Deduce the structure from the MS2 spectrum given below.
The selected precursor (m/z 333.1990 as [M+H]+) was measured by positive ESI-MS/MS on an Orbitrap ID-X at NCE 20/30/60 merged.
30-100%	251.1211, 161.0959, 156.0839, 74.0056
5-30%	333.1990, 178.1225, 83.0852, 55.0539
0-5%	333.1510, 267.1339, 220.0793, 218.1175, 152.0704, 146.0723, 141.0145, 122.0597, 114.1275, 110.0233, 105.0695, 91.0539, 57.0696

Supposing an [M+H]+ ion, M works out to 333.1990 - 1.0073 = 332.1917 Da.
With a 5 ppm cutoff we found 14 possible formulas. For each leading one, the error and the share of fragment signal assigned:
C9H26F2N8OS -0.3 ppm, 77%
C19H28N2OS -1.5 ppm, 97%
C12H25FN8S +3.1 ppm, 62%
C16H29FN2O2S -5.0 ppm, 72%
Formula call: C19H28N2OS | -1.5 ppm | RDBE 7
Reading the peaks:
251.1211 C13H19N2OS+, loss of C6H10
178.1225 C11H16NO+, loss of C8H13NS
161.0959 C11H13O+, loss of C8H16N2S
156.0839 C8H14NS+, loss of C11H15NO
114.1275 C7H16N+, loss of C12H13NOS
83.0852 C6H11+, loss of C13H18N2OS
74.0056 C2H4NS+, loss of C17H25NO
57.0696 C4H9+, loss of C15H20N2OS; butyl cation
55.0539 C4H7+, loss of C15H22N2OS
Bond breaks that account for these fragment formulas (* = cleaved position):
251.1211 *N(C)C(=S)NC(=O)c1ccc(C(C)(C)C)cc1
178.1225 *NC(=O)c1ccc(C(C)(C)C)cc1
161.0959 *C(=O)c1ccc(C(C)(C)C)cc1
156.0839 *C(=S)N(C)C1CCCCC1
Structure: C1CCCC(N(C)C(=S)NC(=O)c2ccc(C(C)(C)C)cc2)C1 (C19H28N2OS).
